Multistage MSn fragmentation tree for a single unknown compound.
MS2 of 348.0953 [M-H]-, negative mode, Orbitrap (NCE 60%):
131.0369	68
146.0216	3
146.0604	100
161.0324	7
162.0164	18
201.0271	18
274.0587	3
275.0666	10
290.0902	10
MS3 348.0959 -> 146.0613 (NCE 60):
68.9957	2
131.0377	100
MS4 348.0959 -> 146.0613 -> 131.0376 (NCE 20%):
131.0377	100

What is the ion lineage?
C17H13F3N3O2- -(C8H5F3N2O)-> C9H8NO- -(CH3)-> C8H5NO-
- What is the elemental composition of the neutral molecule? C17H14F3N3O2
- Which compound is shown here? EiM08-38345
- Write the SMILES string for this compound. Cn1ccc2c(OCC(=O)Nc3ccc(C(F)(F)F)nc3)cccc21
